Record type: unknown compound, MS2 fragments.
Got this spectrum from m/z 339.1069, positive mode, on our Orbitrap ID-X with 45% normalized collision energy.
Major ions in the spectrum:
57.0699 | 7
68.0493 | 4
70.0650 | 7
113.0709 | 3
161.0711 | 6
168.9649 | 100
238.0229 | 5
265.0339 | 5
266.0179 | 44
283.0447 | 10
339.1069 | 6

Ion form [M+H]+; neutral M computed as 339.1069 - 1.0073 = 338.0996.
Elemental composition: C16H23BrN2O, +0.7 ppm, RDBE 6.
Observed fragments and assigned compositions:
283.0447 C12H16BrN2O+, loss of C4H8
266.0179 C12H13BrNO+, loss of C4H11N
265.0339 C12H14BrN2+, loss of C4H10O
238.0229 C11H13BrN+, loss of C5H11NO
168.9649 C7H6Br+, loss of C9H18N2O
70.0650 C4H8N+, loss of C12H16BrNO
57.0699 C4H9+, loss of C12H15BrN2O; butyl cation
Fragment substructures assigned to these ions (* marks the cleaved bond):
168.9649 *Cc1cc(Br)ccc1*
It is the C16H23BrN2O compound drawn as CCOc1ccc(Br)cc1CNC1CN2CCC1CC2.
